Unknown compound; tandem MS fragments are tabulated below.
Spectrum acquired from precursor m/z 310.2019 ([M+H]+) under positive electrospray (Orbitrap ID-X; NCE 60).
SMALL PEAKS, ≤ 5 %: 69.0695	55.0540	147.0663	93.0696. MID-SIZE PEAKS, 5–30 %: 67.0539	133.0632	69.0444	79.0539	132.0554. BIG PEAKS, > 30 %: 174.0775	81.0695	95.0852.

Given [M+H]+, one obtains M = 310.2019 - 1.0073 = 309.1946 Da.
My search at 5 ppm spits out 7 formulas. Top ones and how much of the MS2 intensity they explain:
C10H27N7O2S -0.2 ppm, 52%
C17H27NO4 +2.0 ppm, 49%
C18H23N5 -2.3 ppm, 100%
Preferred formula C18H23N5 -- -2.3 ppm, RDBE 10, strongest fragment support.
Fragment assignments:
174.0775 C8H8N5+, loss of C10H16
133.0632 C7H7N3+, loss of C11H17N2
132.0554 C7H6N3+, loss of C11H18N2
95.0852 C7H11+, loss of C11H13N5
81.0695 C6H9+, loss of C12H15N5
79.0539 C6H7+, loss of C12H17N5
67.0539 C5H7+, loss of C13H17N5
Verdict: N-(decahydronaphthalen-2-yl)-4-(pyrazin-2-yl)pyrimidin-2-amine, formula C18H23N5, SMILES c1cnc(-c2ccnc(NC3CCC4CCCCC4C3)n2)cn1.
